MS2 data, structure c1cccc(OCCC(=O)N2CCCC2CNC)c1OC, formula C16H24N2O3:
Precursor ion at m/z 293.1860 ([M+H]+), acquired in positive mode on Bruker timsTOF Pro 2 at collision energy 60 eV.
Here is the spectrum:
strong (>30%): 84.0813 [C5H10N+] 121.0293 [C7H5O2+] 122.0369 [C7H6O2+] 138.0922 [C8H12NO+]
medium (5-30%): 77.0393 [C6H5+] 82.0657 [C5H8N+]
weak (<5%): 83.0732 [C5H9N+]
Ion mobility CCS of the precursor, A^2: 161.8
